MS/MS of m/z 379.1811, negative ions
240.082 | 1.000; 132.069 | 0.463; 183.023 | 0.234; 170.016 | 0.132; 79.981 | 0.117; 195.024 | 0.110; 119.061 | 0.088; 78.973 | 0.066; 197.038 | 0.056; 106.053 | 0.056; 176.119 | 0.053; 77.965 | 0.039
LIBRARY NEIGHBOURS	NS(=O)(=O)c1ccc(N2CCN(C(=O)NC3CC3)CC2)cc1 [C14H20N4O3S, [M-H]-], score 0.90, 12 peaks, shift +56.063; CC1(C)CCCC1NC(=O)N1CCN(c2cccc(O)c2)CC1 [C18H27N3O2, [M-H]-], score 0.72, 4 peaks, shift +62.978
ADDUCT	[M-H]-
NEUTRAL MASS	380.1882
FORMULA	C18H28N4O3S
PRECURSOR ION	C18H27N4O3S-
NAME	N-(2,2-dimethylcyclopentyl)-4-(4-sulfamoylphenyl)piperazine-1-carboxamide
SMILES	N1(C(=O)NC2CCCC2(C)C)CCN(c2ccc(S(N)(=O)=O)cc2)CC1
INSTRUMENT	Bruker timsTOF Pro 2
COLLISION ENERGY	60 eV
CCS	212.8
